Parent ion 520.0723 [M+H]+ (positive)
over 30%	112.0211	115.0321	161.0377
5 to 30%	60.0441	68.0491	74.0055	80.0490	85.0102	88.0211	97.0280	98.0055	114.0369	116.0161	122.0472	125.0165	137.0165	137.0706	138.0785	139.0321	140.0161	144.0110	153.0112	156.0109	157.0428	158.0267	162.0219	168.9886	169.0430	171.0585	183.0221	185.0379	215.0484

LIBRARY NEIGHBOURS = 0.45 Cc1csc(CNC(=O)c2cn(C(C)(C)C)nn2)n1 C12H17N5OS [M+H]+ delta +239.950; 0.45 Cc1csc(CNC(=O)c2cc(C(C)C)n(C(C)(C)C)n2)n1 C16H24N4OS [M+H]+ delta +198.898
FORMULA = C16H21N7O7S3
FRAGMENTS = 183.0221 C7H7N2O2S+; 161.0377 C5H9N2O2S+; 139.0321 C6H7N2S+; 137.0165 C6H5N2S+; 115.0321 C4H7N2S+; 112.0211 C5H6NS+; 88.0211 C3H6NS+; 85.0102 C4H5S+
NAME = Cefminox
SMILES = COC1(NC(=O)CSCC(N)C(=O)O)C(=O)N2C(C(=O)O)=C(CSc3nnnn3C)CSC21
INSTRUMENT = Orbitrap ID-X
COLLISION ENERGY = NCE 60
